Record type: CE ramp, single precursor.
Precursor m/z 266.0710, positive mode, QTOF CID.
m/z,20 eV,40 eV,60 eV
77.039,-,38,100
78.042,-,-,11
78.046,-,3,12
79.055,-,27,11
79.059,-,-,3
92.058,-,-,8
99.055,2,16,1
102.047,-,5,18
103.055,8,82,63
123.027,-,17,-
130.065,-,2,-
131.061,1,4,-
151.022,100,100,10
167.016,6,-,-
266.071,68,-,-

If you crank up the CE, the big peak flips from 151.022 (C8H7OS+) to 77.039 (C6H5+).
Q: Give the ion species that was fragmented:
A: [M+H-NH3]+
Q: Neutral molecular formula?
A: C10H14N6O2S
Q: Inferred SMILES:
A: c1(C(C)N)ccc(S(=O)(=O)Nc2nnn(C)n2)cc1
